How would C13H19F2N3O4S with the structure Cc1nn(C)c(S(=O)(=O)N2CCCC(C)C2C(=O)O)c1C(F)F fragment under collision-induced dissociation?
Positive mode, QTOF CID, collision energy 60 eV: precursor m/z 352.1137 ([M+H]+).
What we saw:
mass/charge|INTENSITY
70.0656|18
82.0653|42
86.0401|27
90.0156|33
96.0809|35
97.0763|25
98.0967|100
99.0480|18
104.0306|33
105.0387|59
123.0559|43
127.0670|62
131.0420|69
147.0735|33
191.0293|21
209.0199|27
